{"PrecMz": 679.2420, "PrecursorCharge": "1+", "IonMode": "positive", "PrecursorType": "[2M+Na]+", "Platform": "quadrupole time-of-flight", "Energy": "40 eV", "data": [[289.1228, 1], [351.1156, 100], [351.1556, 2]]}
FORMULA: C13H15F3N6O
